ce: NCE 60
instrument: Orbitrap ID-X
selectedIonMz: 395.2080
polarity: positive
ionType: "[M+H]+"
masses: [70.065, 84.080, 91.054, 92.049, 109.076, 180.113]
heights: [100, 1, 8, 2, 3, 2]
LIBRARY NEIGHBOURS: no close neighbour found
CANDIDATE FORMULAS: C13H28FN8O3P (+0.3 ppm), C22H26N4O3 (+0.6 ppm), C16H31ClF4N2O2 (-0.7 ppm), C21H31ClN2O3 (-4.1 ppm), C18H34O7S (-4.6 ppm); 37 CHNOPSFCl formulas within 5 ppm
FORMULA: C22H26N4O3
SMILES: C(=O)(NCCC(=O)NCc1cccnc1)C1CCCN1C(=O)Cc1ccccc1
